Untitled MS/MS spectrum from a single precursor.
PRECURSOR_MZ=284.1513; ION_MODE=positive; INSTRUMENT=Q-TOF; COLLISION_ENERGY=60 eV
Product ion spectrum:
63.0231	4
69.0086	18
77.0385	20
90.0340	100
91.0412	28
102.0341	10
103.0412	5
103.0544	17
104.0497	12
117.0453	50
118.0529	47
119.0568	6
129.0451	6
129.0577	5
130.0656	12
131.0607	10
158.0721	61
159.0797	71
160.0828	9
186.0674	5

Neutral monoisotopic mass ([M+H]+): 284.1513 - 1.0073 = 283.1440 Da
Of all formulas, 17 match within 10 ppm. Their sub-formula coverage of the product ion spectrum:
C12H18FN5O2 -1.5 ppm, 80%
C15H17N5O +2.5 ppm, 90%
C13H22N3O2P -3.3 ppm, 76%
C14H22ClN3O -3.9 ppm, 44%
C12H21N5OS -9.4 ppm, 76%
Record: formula C15H17N5O; mass accuracy +2.5 ppm; RDBE 10; chosen by fragment support.
Fragment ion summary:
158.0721 C9H8N3+, loss of C6H10N2O
129.0451 C8H5N2+, loss of C7H13N3O
118.0529 C7H6N2+, loss of C8H12N3O
117.0453 C7H5N2+, loss of C8H13N3O
77.0385 C6H5+, loss of C9H13N5O; phenyl
69.0086 C2HN2O+, loss of C13H17N3
We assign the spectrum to 3-tert-butyl-5-[4-(5-methyl-4H-1,2,4-triazol-3-yl)phenyl]-1,2,4-oxadiazole, formula C15H17N5O, SMILES Cc1nnc(-c2ccc(-c3nc(C(C)(C)C)no3)cc2)[nH]1.
